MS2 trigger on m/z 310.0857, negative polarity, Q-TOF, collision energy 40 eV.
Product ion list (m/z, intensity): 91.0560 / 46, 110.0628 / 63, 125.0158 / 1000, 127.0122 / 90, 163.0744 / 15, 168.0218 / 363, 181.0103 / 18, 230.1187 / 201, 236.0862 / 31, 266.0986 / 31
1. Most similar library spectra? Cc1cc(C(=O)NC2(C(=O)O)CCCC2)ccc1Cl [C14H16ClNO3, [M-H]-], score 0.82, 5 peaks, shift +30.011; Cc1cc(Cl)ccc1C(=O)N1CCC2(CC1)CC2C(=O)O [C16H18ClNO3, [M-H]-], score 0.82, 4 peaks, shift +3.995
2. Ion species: [M-H]-
3. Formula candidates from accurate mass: C15H18ClNO4 (+1.7 ppm), C9H19ClN5O3P (+5.1 ppm), C6H17ClF3N7S (+7.4 ppm), C14H15F2N3OS (+8.3 ppm), C11H22NO5PS (-8.5 ppm); 50 CHNOPSFCl formulas within 10 ppm
4. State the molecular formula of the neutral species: C15H18ClNO4
5. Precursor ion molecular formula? C15H17ClNO4-
6. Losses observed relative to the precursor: CO2 (carbon dioxide) to 266.0986
7. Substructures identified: carboxylic acid, amide, benzene ring, aryl chloride
8. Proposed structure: C1COCCC1C(NC(=O)c1ccc(Cl)c(C)c1)C(=O)O
